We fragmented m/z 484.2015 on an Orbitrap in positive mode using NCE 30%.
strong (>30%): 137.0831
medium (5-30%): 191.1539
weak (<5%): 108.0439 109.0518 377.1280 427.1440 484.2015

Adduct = [M+H]+
Neutral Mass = 483.1940
Formula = C24H29N5O4S
Fragments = 427.1440 C21H23N4O4S+, 191.1539 C12H19N2+
Smiles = CCOc1ccc(NS(=O)(=O)c2cc(C(=O)N3CCN(c4cccc(C)c4)C(C)C3)n[nH]2)cc1
